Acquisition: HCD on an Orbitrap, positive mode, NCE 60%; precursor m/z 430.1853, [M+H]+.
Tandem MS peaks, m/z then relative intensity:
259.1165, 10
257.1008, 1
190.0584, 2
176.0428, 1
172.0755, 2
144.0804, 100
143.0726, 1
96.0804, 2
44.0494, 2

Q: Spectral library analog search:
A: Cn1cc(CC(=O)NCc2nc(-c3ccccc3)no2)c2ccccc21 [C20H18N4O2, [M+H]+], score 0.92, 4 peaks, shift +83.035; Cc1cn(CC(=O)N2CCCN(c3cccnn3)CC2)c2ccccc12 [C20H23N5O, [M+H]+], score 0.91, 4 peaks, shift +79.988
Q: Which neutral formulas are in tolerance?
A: C11H27F4N7O4S (-0.3 ppm), C16H30ClF2N5O2S (+0.8 ppm), C22H22F3N5O (+0.9 ppm), C20H28FNO8 (-4.4 ppm); 70 CHNOPSFCl formulas within 5 ppm
Q: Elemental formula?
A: C22H22F3N5O
Q: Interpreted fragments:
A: 259.1165 C11H14F3N4+, 144.0804 C10H10N+
Q: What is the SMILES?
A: Cn1cc(CC(=O)N2CC3CN(c4nccc(C(F)(F)F)n4)CC3C2)c2ccccc21
